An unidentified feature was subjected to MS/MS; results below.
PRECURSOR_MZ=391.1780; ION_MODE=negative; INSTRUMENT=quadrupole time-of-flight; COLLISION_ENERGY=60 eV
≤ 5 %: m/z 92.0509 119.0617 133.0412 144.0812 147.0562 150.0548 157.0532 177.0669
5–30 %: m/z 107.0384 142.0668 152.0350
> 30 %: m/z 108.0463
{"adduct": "[M-H]-", "formula": "C22H24N4O3", "groups": "amide; benzene ring; pyridine; morpholine; pyrazole", "smiles": "Cc1cc(=O)c(C(=O)N2CCOCC2c2c(C)nn(-c3ccccc3)c2C)c[nH]1"}
